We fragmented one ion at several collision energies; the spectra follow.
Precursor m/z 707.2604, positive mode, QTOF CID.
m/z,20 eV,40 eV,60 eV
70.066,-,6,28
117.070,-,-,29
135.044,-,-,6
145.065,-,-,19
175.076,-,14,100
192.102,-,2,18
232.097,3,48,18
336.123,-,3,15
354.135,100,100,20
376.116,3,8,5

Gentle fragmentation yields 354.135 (C20H20NO5+) as the main ion, while stronger fragmentation makes 175.076 (C11H11O2+) the main ion.
{"adduct": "[2M+H]+", "fragments": "354.135 C20H20NO5+, 336.123 C20H18NO4+, 232.097 C13H14NO3+, 192.102 C11H14NO2+, 175.076 C11H11O2+, 145.065 C10H9O+, 117.070 C9H9+, 70.066 C4H8N+", "formula": "C20H19NO5", "smiles": "O=C(O)c1cccc(CC(=O)N2CCCC2c2ccc3c(c2)OCO3)c1"}
